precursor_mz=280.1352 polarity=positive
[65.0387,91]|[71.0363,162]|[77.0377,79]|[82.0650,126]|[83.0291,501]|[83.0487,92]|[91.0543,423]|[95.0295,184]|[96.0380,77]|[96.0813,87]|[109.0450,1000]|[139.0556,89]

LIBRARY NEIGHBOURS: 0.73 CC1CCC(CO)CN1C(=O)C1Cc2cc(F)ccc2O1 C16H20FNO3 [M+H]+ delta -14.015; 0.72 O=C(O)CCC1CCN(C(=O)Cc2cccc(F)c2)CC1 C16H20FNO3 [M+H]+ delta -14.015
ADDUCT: [M+H]+
CANDIDATE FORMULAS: C8H18FN7OS (+0.6 ppm), C15H18FNO3 (+3.1 ppm), C9H19FN5O2P (+6.7 ppm); 18 CHNOPSFCl formulas within 10 ppm
FORMULA: C15H18FNO3
FRAGMENTS: 109.0450 C7H6F+; 95.0295 C6H4F+; 91.0543 C7H7+; 83.0291 C5H4F+; 71.0363 C3H5NO+
SMILES: Cc1ccc(F)c(OCC(=O)N2CC3(CCOC3)C2)c1
NAME: 2-(2-fluoro-5-methylphenoxy)-1-{6-oxa-2-azaspiro[3.4]octan-2-yl}ethan-1-one
INSTRUMENT: Bruker timsTOF Pro 2
COLLISION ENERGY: 60 eV
CCS: 167.2
